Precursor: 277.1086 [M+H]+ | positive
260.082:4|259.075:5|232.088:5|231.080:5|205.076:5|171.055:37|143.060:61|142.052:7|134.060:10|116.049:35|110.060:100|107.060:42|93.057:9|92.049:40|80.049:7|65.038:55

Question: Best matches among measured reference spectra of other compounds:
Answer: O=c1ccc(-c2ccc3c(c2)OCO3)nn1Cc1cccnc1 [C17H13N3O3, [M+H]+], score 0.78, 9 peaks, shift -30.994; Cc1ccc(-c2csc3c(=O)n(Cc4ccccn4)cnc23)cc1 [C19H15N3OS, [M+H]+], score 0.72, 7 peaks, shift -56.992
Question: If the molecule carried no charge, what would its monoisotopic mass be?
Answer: 276.1011
Question: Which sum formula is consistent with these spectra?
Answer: C16H12N4O
Question: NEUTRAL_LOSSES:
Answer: H3N (ammonia) to 260.082
Question: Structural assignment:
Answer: O=c1c2[nH]c3ccccc3c2cnn1Cc1ccccn1
Question: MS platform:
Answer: Orbitrap ID-X
Question: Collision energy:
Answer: 60% (normalized)
